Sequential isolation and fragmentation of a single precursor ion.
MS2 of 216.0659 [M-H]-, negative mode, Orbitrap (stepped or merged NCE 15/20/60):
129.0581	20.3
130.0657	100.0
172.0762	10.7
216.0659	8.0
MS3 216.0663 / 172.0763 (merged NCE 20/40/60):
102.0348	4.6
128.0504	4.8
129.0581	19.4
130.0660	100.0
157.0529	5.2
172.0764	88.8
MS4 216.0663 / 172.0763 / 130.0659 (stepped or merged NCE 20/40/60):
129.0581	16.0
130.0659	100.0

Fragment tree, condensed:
C12H10NO3-, minus CO2 gives C11H10NO-, minus C2H2O gives C9H8N-
What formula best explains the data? C12H11NO3
Please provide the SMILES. Cc1ccccc1-c1noc(C)c1C(=O)O
